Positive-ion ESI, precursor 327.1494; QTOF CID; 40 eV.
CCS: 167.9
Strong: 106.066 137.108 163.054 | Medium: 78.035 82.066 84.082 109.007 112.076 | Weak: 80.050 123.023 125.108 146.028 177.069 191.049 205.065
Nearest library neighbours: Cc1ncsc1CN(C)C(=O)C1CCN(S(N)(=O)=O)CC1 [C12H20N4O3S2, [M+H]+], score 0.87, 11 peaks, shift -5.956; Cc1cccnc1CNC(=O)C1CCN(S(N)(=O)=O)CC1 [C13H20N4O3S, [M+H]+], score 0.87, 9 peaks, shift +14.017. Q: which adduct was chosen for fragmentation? [M+H]+. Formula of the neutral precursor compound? C14H22N4O3S. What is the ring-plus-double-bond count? 6. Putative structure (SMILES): CC(c1ccccn1)N(C)C(=O)C1CCN(S(N)(=O)=O)CC1.
